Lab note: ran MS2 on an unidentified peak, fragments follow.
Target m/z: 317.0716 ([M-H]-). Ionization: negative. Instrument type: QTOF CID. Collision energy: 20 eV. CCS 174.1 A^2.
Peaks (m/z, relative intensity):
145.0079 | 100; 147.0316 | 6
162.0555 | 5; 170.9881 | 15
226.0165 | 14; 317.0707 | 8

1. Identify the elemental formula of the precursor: C14H13N4O3S-
2. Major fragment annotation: 226.0165 C7H6N4O3S-; 147.0316 C6H3N4O-; 145.0079 C4H5N2O2S-
3. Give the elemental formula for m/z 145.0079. C4H5N2O2S-
4. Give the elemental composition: C14H14N4O3S
5. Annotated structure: CS(=O)(=O)c1nccn1Cc1nc(Cc2ccccc2)no1
